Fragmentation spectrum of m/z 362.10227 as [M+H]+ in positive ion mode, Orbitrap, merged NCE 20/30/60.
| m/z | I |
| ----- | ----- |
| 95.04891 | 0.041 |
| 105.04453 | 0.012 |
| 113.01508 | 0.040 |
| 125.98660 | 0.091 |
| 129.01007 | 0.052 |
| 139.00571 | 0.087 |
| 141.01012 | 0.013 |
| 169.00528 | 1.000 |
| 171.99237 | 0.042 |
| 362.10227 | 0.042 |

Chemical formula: C16H16ClN5O3
What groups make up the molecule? amide; methoxy; benzene ring; pyrazole; aryl chloride
Suggested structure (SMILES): COc1ccc(Cl)cc1C(=O)Nc1nnc(-c2ccnn2C(C)C)o1
